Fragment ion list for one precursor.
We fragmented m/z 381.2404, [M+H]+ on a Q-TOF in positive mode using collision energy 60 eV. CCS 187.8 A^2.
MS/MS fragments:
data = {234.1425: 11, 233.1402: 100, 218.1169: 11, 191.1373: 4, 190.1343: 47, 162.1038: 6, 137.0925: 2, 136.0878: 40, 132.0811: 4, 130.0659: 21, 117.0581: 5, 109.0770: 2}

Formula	C21H28N6O
Rdbe	11
Name	N-[1-(6-ethylpyrimidin-4-yl)piperidin-4-yl]-2-(pyridin-4-yl)pyrrolidine-1-carboxamide
Smiles	CCc1cc(N2CCC(NC(=O)N3CCCC3c3ccncc3)CC2)ncn1
